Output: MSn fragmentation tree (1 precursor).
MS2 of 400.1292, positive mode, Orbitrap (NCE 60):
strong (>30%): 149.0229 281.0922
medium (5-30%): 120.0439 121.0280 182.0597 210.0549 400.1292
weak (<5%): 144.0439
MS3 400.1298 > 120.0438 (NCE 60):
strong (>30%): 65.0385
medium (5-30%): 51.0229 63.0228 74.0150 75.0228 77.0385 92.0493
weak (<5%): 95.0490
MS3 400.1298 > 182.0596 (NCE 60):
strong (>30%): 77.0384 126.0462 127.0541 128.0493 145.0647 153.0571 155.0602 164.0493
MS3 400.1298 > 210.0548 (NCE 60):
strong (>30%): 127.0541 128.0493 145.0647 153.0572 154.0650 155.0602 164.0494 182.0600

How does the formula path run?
C23H18N3O4+ -(C16H12N2O3)-> C7H6NO+
C23H18N3O4+ -(C11H10N2O3)-> C12H8NO+
C23H18N3O4+ -(C10H10N2O2)-> C13H8NO2+
ADDUCT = [M+H]+
FORMULA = C23H17N3O4
SMILES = Cc1nc2ccccc2c(=O)n1-c1cccc(NC(=O)c2ccc3c(c2)OCO3)c1
